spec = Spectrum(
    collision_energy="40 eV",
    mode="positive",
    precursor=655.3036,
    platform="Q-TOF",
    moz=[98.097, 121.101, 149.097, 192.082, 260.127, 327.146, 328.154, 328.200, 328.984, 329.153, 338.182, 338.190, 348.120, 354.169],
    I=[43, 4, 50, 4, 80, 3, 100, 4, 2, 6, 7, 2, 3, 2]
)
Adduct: [2M+H]+
Neutral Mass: 327.1471
Formula: C19H21NO4
Fragments: 328.154 C19H22NO4+, 260.127 C15H18NO3+, 149.097 C10H13O+
Rdbe: 10
Smiles: CC1CCN(C(=O)Cc2ccc(C(=O)O)cc2)C(c2ccco2)C1
Name: 4-{2-[2-(furan-2-yl)-4-methylpiperidin-1-yl]-2-oxoethyl}benzoic acid
